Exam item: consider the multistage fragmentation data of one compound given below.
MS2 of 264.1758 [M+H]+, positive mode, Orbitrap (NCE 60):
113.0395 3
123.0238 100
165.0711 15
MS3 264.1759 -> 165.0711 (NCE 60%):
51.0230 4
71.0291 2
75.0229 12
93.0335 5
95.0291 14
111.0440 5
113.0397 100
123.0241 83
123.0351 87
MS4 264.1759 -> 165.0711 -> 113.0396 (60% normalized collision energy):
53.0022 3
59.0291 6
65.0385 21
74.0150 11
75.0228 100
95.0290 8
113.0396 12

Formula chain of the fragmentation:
C16H23FNO+ -(C6H13N)-> C10H10FO+ -(C4H4)-> C6H6FO+
Which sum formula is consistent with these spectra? C16H22FNO
Which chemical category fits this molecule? Organooxygen compounds / Carbonyl compounds
Structure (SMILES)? CC1CCN(CCCC(=O)c2ccc(F)cc2)CC1
Any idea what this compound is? Melperone
